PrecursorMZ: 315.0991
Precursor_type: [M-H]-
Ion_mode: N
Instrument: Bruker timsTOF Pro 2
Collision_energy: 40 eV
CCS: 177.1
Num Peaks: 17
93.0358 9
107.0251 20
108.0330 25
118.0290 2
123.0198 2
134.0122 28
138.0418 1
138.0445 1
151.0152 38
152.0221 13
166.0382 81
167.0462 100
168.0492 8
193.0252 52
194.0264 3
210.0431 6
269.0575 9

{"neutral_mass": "316.1059", "formula": "C16H16N2O5", "rdbe": "10", "groups": "ester, amide, methoxy, benzene ring, pyridine", "smiles": "CCOc1ccccc1C(=O)Nc1cc(C(=O)OC)c[nH]c1=O"}
